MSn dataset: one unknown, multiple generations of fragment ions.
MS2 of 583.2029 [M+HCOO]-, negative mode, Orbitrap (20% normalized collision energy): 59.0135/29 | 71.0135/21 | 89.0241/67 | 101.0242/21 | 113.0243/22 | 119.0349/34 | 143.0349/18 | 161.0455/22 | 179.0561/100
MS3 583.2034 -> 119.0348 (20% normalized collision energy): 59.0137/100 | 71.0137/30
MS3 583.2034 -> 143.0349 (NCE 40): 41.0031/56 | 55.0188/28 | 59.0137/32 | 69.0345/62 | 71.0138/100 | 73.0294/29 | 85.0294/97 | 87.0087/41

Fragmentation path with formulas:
C27H35O14- -(C23H28O10)-> C4H7O4-
C27H35O14- -(C21H28O10)-> C6H7O4-
Assigned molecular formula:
C26H34O12
Classification:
Organic oxygen compounds > Organooxygen compounds > Carbohydrates and carbohydrate conjugates
Structure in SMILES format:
C(CO)(Oc1ccc(C=CCO)cc1OC)C(OC1OC(CO)C(O)C(O)C1O)c1ccc(OC)c(O)c1
